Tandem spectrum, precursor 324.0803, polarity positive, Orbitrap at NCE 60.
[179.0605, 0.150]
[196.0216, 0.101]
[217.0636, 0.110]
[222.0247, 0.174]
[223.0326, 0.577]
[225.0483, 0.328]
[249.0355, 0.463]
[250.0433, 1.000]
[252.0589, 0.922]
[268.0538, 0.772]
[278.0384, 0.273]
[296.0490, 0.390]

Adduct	[M+H]+
Formula	C17H13N3O2S
Fragments	268.0538 C14H10N3OS+; 252.0589 C14H10N3S+; 250.0433 C14H8N3S+
Smiles	CCOC(=O)c1sc2nccc3c2c1N=CN3c1ccccc1
